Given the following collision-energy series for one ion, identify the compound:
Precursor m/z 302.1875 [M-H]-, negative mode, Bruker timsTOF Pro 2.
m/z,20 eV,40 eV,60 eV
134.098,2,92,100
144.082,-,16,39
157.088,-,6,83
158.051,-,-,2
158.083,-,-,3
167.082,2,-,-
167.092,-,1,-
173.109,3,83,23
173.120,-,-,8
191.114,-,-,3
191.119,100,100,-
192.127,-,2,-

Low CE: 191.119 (C11H15N2O-) most intense. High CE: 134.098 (C9H12N-) most intense.
Fragments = 191.119 C11H15N2O-; 173.109 C11H13N2-; 157.088 C11H11N-; 144.082 C10H10N-; 134.098 C9H12N-
Formula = C17H25N3O2
Smiles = Cc1cc(C)c(NC(=O)CNC(=O)NC2CCCC2)c(C)c1
